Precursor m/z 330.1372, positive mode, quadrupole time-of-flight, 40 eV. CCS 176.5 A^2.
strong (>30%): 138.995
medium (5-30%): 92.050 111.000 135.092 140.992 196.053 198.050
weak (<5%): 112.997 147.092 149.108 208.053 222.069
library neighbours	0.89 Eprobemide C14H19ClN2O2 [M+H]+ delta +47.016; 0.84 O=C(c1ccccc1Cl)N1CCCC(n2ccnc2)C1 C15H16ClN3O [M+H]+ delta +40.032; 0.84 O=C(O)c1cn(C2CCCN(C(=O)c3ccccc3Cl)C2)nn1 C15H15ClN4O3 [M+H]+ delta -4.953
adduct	[M+H]+
formula	C18H20ClN3O
precursor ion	C18H21ClN3O+
fragments	196.053 C10H11ClNO+; 138.995 C7H4ClO+; 135.092 C8H11N2+; 111.000 C6H4Cl+; 92.050 C6H6N+
smiles	O=C(c1ccc(Cl)cc1)N1CCCN(Cc2ccccn2)CC1
